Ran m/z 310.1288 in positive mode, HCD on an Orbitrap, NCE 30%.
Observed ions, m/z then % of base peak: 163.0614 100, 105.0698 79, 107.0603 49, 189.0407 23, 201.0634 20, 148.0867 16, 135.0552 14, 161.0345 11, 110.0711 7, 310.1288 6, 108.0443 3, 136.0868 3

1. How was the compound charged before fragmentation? [M+H]+
2. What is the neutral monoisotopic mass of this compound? 309.1226
3. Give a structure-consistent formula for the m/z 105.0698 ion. C8H9+
4. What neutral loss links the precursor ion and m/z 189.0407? C8H11N
5. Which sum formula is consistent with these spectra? C16H15N5O2
6. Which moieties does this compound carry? urea; benzene ring
7. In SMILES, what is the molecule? O=C(NCCc1ccccc1)Nc1ccc2[nH]nnc(=O)c2c1
